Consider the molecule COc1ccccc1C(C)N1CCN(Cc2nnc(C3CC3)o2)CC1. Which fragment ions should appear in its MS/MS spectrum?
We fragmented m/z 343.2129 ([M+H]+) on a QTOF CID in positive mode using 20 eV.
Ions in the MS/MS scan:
99.092 14 C5H11N2+
105.070 2 C8H9+
135.081 100 C9H11O+
209.140 44 C10H17N4O+
343.213 11 C19H27N4O2+
